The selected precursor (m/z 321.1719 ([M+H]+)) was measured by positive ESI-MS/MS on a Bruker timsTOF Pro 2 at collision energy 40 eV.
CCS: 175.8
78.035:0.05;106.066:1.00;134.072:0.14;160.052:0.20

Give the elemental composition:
C19H20N4O
Propose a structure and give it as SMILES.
O=C(CC1CC1)Nc1nc2ccccc2n1CCc1ccccn1
Which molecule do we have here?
2-cyclopropyl-N-{1-[2-(pyridin-2-yl)ethyl]-1H-1,3-benzodiazol-2-yl}acetamide
